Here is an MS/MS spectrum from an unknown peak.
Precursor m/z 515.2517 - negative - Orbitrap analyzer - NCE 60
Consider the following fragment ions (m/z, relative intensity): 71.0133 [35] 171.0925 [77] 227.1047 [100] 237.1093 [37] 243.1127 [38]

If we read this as [M-H]-, the neutral should be 515.2517 + 1.0073 = 516.2590 Da.
Elemental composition C29H35F3N2O3 (-1.9 ppm, RDBE 12), picked from 118 formulas within 5 ppm.
Working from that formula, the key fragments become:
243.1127 C14H15N2O2-, loss of C15H19F3O
237.1093 C14H15F2O-, loss of C15H19FN2O2
227.1047 C13H14F3-, loss of C16H20N2O3
171.0925 C11H11N2-, loss of C18H23F3O3
71.0133 C3H3O2-, loss of C26H31F3N2O
Putative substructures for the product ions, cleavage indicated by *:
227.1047 *c1ccc(C2CCCCC2)c(C(F)(F)F)c1
Identified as Siponimod (C29H35F3N2O3); SMILES: CCc1cc(C(C)=NOCc2ccc(C3CCCCC3)c(C(F)(F)F)c2)ccc1CN1CC(C(=O)O)C1
Can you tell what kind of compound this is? Benzenoids > Benzene and substituted derivatives > Trifluoromethylbenzenes
